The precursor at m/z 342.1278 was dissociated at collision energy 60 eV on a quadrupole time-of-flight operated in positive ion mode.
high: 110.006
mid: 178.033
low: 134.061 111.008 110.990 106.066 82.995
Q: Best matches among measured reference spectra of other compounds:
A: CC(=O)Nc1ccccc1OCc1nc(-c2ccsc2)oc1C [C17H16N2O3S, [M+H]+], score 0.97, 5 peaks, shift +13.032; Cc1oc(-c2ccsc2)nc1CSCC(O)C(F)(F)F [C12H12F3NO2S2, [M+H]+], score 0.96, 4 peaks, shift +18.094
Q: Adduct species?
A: [M+H]+
Q: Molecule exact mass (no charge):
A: 341.1198
Q: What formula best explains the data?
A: C18H19N3O2S
Q: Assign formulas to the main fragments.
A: 178.033 C9H8NOS+
Q: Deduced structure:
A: Cc1oc(-c2ccsc2)nc1CN(C)Cc1cccc(C(N)=O)c1
